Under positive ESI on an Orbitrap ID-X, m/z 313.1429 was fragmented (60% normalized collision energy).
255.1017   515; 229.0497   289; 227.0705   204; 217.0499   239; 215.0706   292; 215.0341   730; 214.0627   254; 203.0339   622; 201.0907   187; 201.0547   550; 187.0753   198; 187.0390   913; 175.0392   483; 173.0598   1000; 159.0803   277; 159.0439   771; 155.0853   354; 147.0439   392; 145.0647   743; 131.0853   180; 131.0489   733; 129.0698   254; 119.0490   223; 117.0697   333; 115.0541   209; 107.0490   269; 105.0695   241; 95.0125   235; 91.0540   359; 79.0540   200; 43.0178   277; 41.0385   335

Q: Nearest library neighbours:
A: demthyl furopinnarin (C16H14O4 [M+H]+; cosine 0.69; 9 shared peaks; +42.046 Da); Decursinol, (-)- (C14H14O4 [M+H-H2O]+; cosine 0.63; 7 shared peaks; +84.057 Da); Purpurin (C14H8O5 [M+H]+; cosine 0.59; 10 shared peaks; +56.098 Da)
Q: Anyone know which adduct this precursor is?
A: [M+H]+
Q: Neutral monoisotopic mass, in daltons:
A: 312.1362
Q: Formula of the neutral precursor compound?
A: C19H20O4
Q: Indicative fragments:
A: 91.0540 = benzyl/tropylium
Q: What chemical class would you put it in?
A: Phenylpropanoids and polyketides > Coumarins and derivatives > Pyranocoumarins
Q: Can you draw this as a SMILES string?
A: C=CC(C)(C)c1c2c(c(O)c3ccc(=O)oc13)C=CC(C)(C)O2
Q: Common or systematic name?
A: nor-Dentatin
Q: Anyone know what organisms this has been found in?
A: Clausena excavata, Citrus trifoliata, among others
